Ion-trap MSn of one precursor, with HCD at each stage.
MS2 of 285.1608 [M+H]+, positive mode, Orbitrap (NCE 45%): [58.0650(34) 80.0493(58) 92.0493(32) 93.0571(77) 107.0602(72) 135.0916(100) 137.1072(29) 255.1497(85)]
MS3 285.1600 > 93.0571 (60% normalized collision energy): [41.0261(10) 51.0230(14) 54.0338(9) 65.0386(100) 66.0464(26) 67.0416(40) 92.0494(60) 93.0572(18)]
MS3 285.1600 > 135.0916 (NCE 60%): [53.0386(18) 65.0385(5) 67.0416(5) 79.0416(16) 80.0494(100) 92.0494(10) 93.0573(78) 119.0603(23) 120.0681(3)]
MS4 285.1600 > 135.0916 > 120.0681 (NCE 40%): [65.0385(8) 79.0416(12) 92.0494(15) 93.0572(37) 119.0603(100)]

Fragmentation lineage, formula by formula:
C17H21N2O2+ -(C11H14NO2)-> C6H7N+
C17H21N2O2+ -(C9H10O2)-> C8H11N2+ -(CH3)-> C7H8N2+
Q: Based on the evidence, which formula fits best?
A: C17H20N2O2
Q: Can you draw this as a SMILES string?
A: CCN(Cc1ccncc1)C(=O)C(CO)c1ccccc1
Q: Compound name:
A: tropicamide
